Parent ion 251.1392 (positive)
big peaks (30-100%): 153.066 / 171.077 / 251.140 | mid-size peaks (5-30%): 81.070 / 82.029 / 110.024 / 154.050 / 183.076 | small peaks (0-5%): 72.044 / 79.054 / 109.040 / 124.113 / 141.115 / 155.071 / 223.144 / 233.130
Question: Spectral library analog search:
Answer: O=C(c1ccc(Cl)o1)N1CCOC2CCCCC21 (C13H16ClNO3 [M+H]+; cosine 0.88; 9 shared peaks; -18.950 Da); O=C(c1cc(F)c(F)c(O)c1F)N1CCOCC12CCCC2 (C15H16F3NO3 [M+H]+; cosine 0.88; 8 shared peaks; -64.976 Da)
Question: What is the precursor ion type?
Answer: [M+H]+
Question: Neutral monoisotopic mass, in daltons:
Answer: 250.1317
Question: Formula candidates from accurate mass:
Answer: C13H18N2O3 (+0.7 ppm), C11H20F2N2S (+1.6 ppm), C13H21ClF2 (+7.8 ppm), C11H15FN6 (-9.2 ppm); 9 CHNOPSFCl formulas within 10 ppm
Question: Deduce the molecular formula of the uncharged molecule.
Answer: C13H18N2O3
Question: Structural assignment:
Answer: Cc1cc(C(=O)N2CCOC3CCCCC32)on1
Question: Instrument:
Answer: Bruker timsTOF Pro 2
Question: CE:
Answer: 20 eV
Question: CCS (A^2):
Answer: 155.1
